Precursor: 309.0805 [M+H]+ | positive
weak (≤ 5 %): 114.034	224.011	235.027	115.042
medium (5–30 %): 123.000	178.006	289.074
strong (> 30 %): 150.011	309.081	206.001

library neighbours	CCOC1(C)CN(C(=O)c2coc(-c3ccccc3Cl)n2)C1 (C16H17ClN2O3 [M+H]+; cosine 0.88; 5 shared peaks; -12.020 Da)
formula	C15H14ClFN2O2
fragments	289.074 C15H14ClN2O2+, 235.027 C11H8ClN2O2+, 206.001 C10H5ClNO2+, 178.006 C9H5ClNO+, 150.011 C8H5ClN+, 114.034 C8H4N+
smiles	c1(-c2nc(C(=O)N3CCCC(F)C3)co2)ccccc1Cl
name	1-[2-(2-chlorophenyl)-1,3-oxazole-4-carbonyl]-3-fluoropiperidine
instrument	Bruker timsTOF Pro 2
collision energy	20/40/60 eV combined
ccs	166.4
